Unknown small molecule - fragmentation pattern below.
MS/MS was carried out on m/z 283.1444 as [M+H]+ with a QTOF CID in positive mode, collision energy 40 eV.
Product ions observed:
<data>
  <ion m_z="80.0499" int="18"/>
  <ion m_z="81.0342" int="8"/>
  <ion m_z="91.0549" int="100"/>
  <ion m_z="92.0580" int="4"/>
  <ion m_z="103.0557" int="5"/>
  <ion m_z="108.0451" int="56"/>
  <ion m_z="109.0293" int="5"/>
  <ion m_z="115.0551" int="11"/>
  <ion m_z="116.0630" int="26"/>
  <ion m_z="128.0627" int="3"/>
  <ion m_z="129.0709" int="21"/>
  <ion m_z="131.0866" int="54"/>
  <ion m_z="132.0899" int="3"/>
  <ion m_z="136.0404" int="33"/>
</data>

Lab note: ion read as [M+H]+, so M = 283.1444 - 1.0073 = 282.1371 Da.
With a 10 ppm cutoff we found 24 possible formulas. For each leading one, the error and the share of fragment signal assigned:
C17H18N2O2 +1.0 ppm, 97%
C10H18N8S -1.4 ppm, 67%
C14H19FN2O3 -3.0 ppm, 97%
C10H15FN8O +6.5 ppm, 86%
Candidate C17H18N2O2 preferred (+1.0 ppm, RDBE 10); candidates such as C14H19FN2O3 achieve the same coverage only with more heteroatom kinds.
Breaking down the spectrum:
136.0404 C7H6NO2+, loss of C10H13N
131.0866 C10H11+, loss of C7H8N2O2
116.0630 C9H8+, loss of C8H11N2O2
108.0451 C6H6NO+, loss of C11H13NO
91.0549 C7H7+, loss of C10H12N2O2; benzyl/tropylium
Interpreted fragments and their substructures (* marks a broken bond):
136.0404 *C(=O)c1ocnc1C1CC1
131.0866 *CC1CC1c1ccccc1
116.0630 *C1CC1c1ccccc1
108.0451 *c1ocnc1C1CC1
The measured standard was 4-cyclopropyl-N-{[(1R,2R)-2-phenylcyclopropyl]methyl}-1,3-oxazole-5-carboxamide (C17H18N2O2), SMILES O=C(NCC1CC1c1ccccc1)c1ocnc1C1CC1.
Record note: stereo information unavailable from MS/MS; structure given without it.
